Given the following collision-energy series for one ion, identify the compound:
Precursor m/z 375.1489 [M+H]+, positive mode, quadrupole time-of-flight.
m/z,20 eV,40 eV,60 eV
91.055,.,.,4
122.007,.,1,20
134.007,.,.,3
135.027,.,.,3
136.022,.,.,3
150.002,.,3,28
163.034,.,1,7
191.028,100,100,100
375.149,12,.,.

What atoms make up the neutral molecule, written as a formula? C18H22N4O3S
Assigned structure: Cn1cc(C(=O)N2CCN(C(=O)C3CCCO3)CC2)c(-c2cccs2)n1
Name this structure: 1-[1-methyl-3-(thiophen-2-yl)-1H-pyrazole-4-carbonyl]-4-(oxolane-2-carbonyl)piperazine
